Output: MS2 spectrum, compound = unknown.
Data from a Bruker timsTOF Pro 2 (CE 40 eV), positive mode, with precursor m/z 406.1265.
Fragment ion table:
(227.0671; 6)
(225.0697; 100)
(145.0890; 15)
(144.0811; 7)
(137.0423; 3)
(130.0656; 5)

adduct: [M+H]+
neutral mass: 405.1181
precursor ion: C19H24N3O3S2+
fragments: 145.0890 C10H11N+; 144.0811 C10H10N+; 130.0656 C9H8N+
formula: C19H23N3O3S2
rdbe: 10
groups: amide; aniline nitrogen; sulfonamide; benzene ring; pyrrolidine; thiophene
smiles: CC1Cc2cc(S(N)(=O)=O)ccc2N1CC(=O)N1CCCC1c1cccs1
